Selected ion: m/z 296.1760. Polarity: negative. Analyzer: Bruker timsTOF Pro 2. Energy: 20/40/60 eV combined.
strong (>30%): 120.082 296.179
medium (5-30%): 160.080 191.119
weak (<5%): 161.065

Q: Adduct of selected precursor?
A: [M-H]-
Q: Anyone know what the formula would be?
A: C18H23N3O
Q: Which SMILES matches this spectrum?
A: c1ncccc1C(C)N(C)CC(=O)Nc1cccc(CC)c1
